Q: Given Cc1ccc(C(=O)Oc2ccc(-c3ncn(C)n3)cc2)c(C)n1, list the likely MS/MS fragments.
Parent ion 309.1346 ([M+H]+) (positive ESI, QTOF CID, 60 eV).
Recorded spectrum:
Major (>30%)	106.0659 107.0734
Moderate (5-30%)	77.0388 78.0346 79.0546 80.0503 120.0454 176.0828
